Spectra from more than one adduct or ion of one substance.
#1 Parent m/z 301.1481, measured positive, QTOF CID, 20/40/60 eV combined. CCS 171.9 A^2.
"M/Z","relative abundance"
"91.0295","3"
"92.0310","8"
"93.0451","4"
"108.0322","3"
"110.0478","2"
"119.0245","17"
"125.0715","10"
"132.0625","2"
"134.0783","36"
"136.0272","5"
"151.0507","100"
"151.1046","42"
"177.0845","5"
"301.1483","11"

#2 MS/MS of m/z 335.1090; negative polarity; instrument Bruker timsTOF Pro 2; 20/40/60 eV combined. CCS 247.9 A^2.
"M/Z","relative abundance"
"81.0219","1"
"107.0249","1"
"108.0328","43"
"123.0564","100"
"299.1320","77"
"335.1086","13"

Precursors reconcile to 300.1408 from 301.1481 as [M+H]+, 300.1396 from 335.1090 as [M+Cl]-.
Identify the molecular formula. C13H18F2N4O2. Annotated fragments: from the [M+Cl]- precursor, 299.1320 C13H17F2N4O2-; 123.0564 C6H7N2O-. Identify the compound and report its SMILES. N1(CC(F)F)CCC(NC(=O)Nc2ccnc(OC)c2)C1.
